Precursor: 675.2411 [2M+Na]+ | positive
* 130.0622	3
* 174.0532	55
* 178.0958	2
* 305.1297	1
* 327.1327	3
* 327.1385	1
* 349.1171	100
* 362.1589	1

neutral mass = 326.1267
formula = C18H18N2O4
fragments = 349.1171 C18H18N2NaO4+; 174.0532 C8H9NNaO2+
groups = carboxylic acid, amide, benzene ring, pyridine
name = 4-(4,6-dimethylpyridine-2-carbonyl)-2,3,4,5-tetrahydro-1,4-benzoxazepine-5-carboxylic acid
smiles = Cc1cc(C)nc(C(=O)N2CCOc3ccccc3C2C(=O)O)c1
instrument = Bruker timsTOF Pro 2
collision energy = 20/40/60 eV combined
ccs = 256.0
